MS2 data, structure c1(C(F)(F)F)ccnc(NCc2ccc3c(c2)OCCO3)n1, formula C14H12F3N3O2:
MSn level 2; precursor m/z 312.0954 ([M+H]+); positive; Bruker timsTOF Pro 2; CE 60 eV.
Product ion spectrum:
(77.039,88) [C6H5+] (79.029,9) [C4H3N2+] (91.054,19) [C7H7+] (93.070,14) [C7H9+] (97.020,3) (99.036,2) (102.015,52) (103.054,11) [C8H7+] (105.034,36) [C7H5O+] (109.020,5) [C5H2FN2+] (121.065,23) [C8H9O+] (123.044,100) [C7H7O2+] (129.026,38) [C5H3F2N2+] (131.049,14) [C9H7O+] (134.036,2) (147.017,17) [C5H2F3N2+] (149.060,85) [C9H9O2+] (156.037,28) [C6H4F2N3+] (176.044,23) [C6H5F3N3+]
